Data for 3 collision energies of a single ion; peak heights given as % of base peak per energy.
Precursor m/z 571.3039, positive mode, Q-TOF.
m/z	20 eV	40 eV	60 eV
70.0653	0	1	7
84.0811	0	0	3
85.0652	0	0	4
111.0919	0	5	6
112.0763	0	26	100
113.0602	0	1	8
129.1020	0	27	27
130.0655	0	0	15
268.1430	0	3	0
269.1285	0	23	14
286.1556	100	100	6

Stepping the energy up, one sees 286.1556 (C16H20N3O2+) lose its lead to 112.0763 (C6H10NO+).
{"adduct": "[2M+H]+", "fragments": "286.1556 C16H20N3O2+; 269.1285 C16H17N2O2+; 130.0655 C9H8N+; 129.1020 C6H13N2O+; 112.0763 C6H10NO+", "formula": "C16H19N3O2", "smiles": "CC1NC(=O)CCC1NC(=O)CCc1ccc(C#N)cc1"}
